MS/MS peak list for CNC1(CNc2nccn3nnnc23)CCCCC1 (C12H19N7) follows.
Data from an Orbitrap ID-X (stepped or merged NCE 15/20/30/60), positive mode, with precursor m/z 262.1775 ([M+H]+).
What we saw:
44.0496 (6, C2H6N+), 55.0544 (7, C4H7+), 67.0293 (4), 67.0543 (14, C5H7+), 70.0653 (10, C4H8N+), 81.0701 (7, C6H9+), 82.0401 (8), 84.0555 (17), 91.0544 (4, C7H7+), 93.0699 (5, C7H9+), 94.0402 (5), 95.0854 (15, C7H11+), 109.0507 (10), 110.0963 (3, C7H12N+), 112.1119 (100, C7H14N+), 123.0663 (15), 126.1275 (6, C8H16N+), 203.1292 (13), 234.1715 (5), 262.1775 (6, C12H20N7+)
